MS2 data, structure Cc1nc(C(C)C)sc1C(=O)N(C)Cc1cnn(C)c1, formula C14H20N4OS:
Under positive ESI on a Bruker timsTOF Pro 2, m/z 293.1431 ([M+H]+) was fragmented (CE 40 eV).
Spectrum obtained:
<mass_to_charge>70.065 70.995 87.026 95.061 127.046 140.054 141.061 142.069 168.048 170.046 184.067 197.075 199.091 201.088 220.091 221.098</mass_to_charge>
<intensity>5 12 9 100 11 16 16 26 93 6 9 19 69 5 6 6</intensity>
<label>"" "" "" "C5H7N2+" "C6H9NS+" "C7H10NS+" "C7H11NS+" "C7H12NS+" "C8H10NOS+" "" "C8H12N2OS+" "C9H13N2OS+" "C9H15N2OS+" "" "" ""</label>
